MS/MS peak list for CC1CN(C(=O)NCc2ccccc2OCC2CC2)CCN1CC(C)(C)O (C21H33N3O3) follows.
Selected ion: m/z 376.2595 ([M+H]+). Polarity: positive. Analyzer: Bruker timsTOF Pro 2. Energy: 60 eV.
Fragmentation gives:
#1 77.039=166 "C6H5+"
#2 79.054=166 "C6H7+"
#3 84.081=502 "C5H10N+"
#4 91.055=715 "C7H7+"
#5 97.076=248 "C5H9N2+"
#6 98.097=700 "C6H12N+"
#7 100.113=178 "C6H14N+"
#8 105.070=530 "C8H9+"
#9 107.050=578 "C7H7O+"
#10 119.049=168 "C8H7O+"
#11 126.128=150 "C8H16N+"
#12 127.087=161 "C6H11N2O+"
#13 133.065=306 "C9H9O+"
#14 140.131=244 "C8H16N2+"
#15 155.155=1000 "C9H19N2+"
#16 173.166=210 "C9H21N2O+"
Ion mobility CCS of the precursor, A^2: 190.6
